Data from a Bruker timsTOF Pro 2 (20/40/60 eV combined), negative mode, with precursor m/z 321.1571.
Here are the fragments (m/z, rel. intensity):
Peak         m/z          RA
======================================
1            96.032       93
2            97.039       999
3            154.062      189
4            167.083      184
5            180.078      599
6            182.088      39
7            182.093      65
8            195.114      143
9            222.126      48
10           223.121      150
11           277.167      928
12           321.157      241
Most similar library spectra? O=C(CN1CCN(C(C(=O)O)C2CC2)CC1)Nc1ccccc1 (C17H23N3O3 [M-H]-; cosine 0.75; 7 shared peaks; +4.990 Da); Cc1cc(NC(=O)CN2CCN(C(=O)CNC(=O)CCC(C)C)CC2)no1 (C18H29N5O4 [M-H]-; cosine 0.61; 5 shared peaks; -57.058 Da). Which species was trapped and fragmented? [M-H]-. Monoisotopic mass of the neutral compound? 322.1641. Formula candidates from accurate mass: C15H22N4O4 (+0.8 ppm), C10H23ClN8O2 (+3.5 ppm), C9H23N8O3P (+4.0 ppm); 28 CHNOPSFCl formulas within 10 ppm. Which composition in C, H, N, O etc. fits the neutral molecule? C15H22N4O4. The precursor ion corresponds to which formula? C15H21N4O4-. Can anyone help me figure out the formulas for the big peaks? 277.167 C14H21N4O2-; 223.121 C10H15N4O2-; 195.114 C10H15N2O2-; 182.093 C8H12N3O2-; 180.078 C8H10N3O2-; 167.083 C8H11N2O2-; 154.062 C6H8N3O2-; 97.039 C4H5N2O-. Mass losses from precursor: CO2 (carbon dioxide) to 277.167. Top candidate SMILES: Cc1cc(NC(=O)CN2CCN(C(C(=O)O)C3CC3)CC2)no1.
